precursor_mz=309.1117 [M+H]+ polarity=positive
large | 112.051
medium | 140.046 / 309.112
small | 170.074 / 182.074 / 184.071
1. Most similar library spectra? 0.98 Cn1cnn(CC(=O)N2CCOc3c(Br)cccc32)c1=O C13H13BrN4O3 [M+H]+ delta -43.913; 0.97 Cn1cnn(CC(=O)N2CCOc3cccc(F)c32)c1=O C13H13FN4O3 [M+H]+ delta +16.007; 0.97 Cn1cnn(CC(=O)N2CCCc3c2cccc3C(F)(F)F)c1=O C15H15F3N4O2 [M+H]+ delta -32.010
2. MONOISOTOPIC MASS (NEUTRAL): 308.1040
3. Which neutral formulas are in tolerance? C14H17ClN4O2 (+1.4 ppm), C14H16F4O3 (+2.8 ppm), C16H17FO5 (-5.1 ppm); 53 CHNOPSFCl formulas within 10 ppm
4. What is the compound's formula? C14H17ClN4O2
5. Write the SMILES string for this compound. CCCN(C(=O)Cn1ncn(C)c1=O)c1ccc(Cl)cc1
6. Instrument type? Bruker timsTOF Pro 2
7. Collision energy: 20 eV
8. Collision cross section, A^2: 170.4
